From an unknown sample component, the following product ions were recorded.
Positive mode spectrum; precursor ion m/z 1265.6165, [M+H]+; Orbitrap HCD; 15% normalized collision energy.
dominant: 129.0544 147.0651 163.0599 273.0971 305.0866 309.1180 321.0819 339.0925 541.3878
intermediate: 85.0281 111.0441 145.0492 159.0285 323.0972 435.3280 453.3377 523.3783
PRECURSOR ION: C60H97O28+
FRAGMENTS: 541.3878 C34H53O5+, 339.0925 C12H19O11+, 321.0819 C12H17O10+, 309.1180 C12H21O9+, 305.0866 C12H17O9+, 163.0599 C6H11O5+, 147.0651 C6H11O4+, 129.0544 C6H9O3+
FORMULA: C60H96O28
SMILES: CC(=O)OC1C(OC(=O)C(C)C)C2(CO)C(CC1(C)C)C1=CCC3C4(C)CCC(OC5OC(C)C(OC6OC(C(=O)O)C(O)C(OC7OC(CO)C(O)C(O)C7OC7OC(CO)C(O)C(O)C7O)C6O)C(O)C5O)C(C)(C)C4CCC3(C)C1(C)C(O)C2O
